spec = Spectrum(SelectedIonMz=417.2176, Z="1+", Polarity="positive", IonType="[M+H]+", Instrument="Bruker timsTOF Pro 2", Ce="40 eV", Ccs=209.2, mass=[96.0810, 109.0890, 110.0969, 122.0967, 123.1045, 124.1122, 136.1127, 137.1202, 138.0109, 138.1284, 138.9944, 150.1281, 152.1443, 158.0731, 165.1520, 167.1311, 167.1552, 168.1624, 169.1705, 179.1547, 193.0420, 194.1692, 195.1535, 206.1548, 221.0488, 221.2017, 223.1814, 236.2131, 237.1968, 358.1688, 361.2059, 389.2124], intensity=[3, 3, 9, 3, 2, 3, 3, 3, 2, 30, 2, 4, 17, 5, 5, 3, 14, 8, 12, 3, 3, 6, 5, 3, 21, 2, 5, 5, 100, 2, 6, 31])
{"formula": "C21H29ClN6O", "smiles": "CCC(C(=O)N1CCCC2(CCN(C)CC2)C1)n1nnc(-c2ccc(Cl)cc2)n1", "name": "2-[5-(4-chlorophenyl)-2H-1,2,3,4-tetrazol-2-yl]-1-{9-methyl-2,9-diazaspiro[5.5]undecan-2-yl}butan-1-one"}
